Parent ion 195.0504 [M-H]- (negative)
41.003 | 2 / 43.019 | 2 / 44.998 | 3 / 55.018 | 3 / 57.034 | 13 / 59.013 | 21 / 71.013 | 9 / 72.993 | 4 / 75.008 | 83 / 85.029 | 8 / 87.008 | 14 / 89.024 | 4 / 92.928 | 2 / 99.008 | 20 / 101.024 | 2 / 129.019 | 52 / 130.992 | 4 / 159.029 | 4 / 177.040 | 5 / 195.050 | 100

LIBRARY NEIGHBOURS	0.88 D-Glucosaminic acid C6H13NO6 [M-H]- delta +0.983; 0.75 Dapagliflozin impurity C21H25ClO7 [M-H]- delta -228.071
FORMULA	C6H12O7
CLASS	Carbohydrates and carbohydrate conjugates
GROUPS	carboxylic acid; alcohol
NAME	gluconic acid
SMILES	O=C(O)C(O)C(O)C(O)C(O)CO
REPORTED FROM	Escherichia coli, Arabidopsis thaliana and 6 more
INSTRUMENT	Orbitrap ID-X, MSn scans merged into one pseudo-MS2
COLLISION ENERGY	stepped or merged NCE 20/30/40/60
